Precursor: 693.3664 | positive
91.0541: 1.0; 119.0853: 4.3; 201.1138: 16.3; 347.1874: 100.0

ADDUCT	[2M+H]+
NEUTRAL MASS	346.1794
FORMULA	C21H22N4O
PRECURSOR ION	C42H45N8O2+
FRAGMENTS	347.1874 C21H23N4O+; 201.1138 C11H13N4+; 119.0853 C9H11+
SMILES	Cc1ccc(C)c(CC(=O)Nc2cccc(-c3nc(C4CC4)n[nH]3)c2)c1
INSTRUMENT	Bruker timsTOF Pro 2
COLLISION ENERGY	60 eV
CCS	260.5
